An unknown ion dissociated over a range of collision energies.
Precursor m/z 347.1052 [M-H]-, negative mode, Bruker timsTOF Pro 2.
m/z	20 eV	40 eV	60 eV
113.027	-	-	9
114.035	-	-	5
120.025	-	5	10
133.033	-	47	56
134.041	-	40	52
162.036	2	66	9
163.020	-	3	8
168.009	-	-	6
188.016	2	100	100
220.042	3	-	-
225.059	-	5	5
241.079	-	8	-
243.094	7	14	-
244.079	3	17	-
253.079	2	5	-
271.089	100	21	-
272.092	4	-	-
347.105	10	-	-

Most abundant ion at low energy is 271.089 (C15H12FN2O2-); at high energy it is 188.016 (C10H3FNO2-).
Major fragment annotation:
271.089 C15H12FN2O2-, 244.079 C14H11FNO2-, 243.094 C14H12FN2O-, 188.016 C10H3FNO2-, 162.036 C9H5FNO-, 134.041 C8H5FN-, 133.033 C8H4FN-
Anyone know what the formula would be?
C17H17FN2O5
Translate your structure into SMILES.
COCC1(C(=O)O)CCCN1C(=O)c1ncoc1-c1ccc(F)cc1
